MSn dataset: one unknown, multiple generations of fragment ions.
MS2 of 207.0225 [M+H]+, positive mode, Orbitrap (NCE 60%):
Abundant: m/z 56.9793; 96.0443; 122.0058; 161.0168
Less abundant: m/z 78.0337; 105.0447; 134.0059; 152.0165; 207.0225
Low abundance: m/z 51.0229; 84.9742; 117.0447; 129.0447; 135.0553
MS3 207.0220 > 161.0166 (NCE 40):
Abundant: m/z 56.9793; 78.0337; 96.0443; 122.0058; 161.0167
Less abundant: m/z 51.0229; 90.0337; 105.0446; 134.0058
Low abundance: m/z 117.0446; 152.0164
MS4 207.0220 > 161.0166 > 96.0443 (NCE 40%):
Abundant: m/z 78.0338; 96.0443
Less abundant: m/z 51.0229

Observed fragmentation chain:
C9H7N2O2S+ -(CH2O2)-> C8H5N2S+
Proposed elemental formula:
C9H6N2O2S
Tentative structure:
O=C(O)c1csc(-c2ccccn2)n1
